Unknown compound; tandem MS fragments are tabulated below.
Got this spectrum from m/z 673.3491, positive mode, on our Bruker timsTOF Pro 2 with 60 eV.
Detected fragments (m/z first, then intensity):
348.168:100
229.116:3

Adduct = [2M+Na]+
Precursor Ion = C38H46N6NaO4+
Fragments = 348.168 C19H23N3NaO2+
Formula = C19H23N3O2
Rdbe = 10
Smiles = COCCN(C(=O)c1cnc(-c2ccccc2)nc1)C1CCCC1
